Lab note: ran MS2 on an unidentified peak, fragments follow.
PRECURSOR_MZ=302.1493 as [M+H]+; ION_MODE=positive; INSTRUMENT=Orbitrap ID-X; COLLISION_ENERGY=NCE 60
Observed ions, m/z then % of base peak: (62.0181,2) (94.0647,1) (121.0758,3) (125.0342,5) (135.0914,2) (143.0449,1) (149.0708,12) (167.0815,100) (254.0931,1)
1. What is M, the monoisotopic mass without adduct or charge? 301.1426
2. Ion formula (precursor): C16H20N3O3+
3. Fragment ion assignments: 149.0708 C8H9N2O+; 121.0758 C7H9N2+
4. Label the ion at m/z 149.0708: C8H9N2O+
5. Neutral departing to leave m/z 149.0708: C8H11NO2
6. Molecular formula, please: C16H19N3O3
7. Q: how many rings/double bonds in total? 9
8. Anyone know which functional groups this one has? amide, methoxy, benzene ring, imidazole
9. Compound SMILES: COc1ccc(NC(=O)c2cn3c(n2)CCCC3)c(OC)c1
10. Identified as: N-(2,4-DIMETHOXYPHENYL)-5H,6H,7H,8H-IMIDAZO[1,2-A]PYRIDINE-2-CARBOXAMIDE
